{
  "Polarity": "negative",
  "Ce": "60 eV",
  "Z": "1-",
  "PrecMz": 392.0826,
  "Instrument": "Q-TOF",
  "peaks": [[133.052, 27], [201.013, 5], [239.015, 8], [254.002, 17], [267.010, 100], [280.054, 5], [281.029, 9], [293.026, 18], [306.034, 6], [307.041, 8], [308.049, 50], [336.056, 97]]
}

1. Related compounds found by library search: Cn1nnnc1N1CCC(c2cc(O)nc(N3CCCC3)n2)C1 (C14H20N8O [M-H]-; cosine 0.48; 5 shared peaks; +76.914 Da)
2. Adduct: [M-H]-
3. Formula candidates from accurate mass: C19H15N5O3S (+0.8 ppm), C9H19ClF2N7O4P (+1.5 ppm), C12H22ClF2N3O5S (-9.7 ppm); 166 CHNOPSFCl formulas within 10 ppm
4. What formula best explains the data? C19H15N5O3S
5. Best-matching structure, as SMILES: O=c1[nH]c(-c2nnc(C3CC3)[nH]2)nc2cc(-c3ccc4c(c3)OCCO4)sc12
